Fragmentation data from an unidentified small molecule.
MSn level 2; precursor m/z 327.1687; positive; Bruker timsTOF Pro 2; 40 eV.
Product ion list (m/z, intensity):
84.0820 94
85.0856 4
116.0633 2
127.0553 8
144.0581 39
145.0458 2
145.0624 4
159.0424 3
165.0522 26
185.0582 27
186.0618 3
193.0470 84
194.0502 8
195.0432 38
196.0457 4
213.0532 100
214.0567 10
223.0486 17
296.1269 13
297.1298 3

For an [M+H]+ ion, the uncharged species has mass 327.1687 - 1.0073 = 326.1614 Da.
formula_candidates=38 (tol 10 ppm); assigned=C17H21F3N2O; error=+2.5 ppm; rdbe=7
Formulas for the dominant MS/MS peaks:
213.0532 C11H8F3O+, loss of C6H14N2
195.0432 C11H6F3+, loss of C6H16N2O
193.0470 C11H7F2O+, loss of C6H15FN2
144.0581 C10H8O+, loss of C7H14F3N2
84.0820 C5H10N+, loss of C12H12F3NO; tetrahydropyridinium (piperidine type)
Give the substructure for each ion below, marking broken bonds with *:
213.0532 *C(=O)C1CC1c1cccc(C(F)(F)F)c1
144.0581 *C(=O)C1CC1c1cccc(*)c1
Everything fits c1(C2CC2C(=O)N2CCCC(NC)C2)cccc(C(F)(F)F)c1, a C17H21F3N2O molecule.
